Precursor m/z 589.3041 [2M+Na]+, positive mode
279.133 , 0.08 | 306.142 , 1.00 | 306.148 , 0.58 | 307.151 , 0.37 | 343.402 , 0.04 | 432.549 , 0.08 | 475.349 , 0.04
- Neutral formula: C18H21NO2
- Instrument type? Bruker timsTOF Pro 2
- Which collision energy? 20 eV
- Collision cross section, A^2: 233.2
